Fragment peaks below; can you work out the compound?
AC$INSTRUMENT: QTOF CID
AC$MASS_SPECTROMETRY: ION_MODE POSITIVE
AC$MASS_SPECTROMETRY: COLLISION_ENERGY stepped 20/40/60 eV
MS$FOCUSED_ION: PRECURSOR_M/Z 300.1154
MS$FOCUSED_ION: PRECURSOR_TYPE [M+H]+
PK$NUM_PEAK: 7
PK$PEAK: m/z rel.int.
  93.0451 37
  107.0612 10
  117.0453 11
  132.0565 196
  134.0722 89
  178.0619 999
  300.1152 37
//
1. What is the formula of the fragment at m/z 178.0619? C8H8N3O2+
2. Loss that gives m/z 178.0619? C8H7F
3. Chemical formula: C16H14FN3O2
4. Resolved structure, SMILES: Fc1ccccc1C(C)OC(=O)c1cnc2c(c1)ncn2C
5. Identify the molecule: 1-(2-fluorophenyl)ethyl 3-methyl-3H-imidazo[4,5-b]pyridine-6-carboxylate
